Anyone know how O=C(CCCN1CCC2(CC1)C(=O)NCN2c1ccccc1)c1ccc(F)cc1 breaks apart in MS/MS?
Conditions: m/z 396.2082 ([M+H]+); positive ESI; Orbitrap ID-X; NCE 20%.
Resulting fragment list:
98.060; 23% = C5H8NO+
106.065; 3% = C7H8N+
165.071; 90% = C10H10FO+
232.145; 9% = C13H18N3O+
262.124; 12% = C15H17FNO2+
291.150; 84% = C16H20FN2O2+
396.209; 100% = C23H27FN3O2+
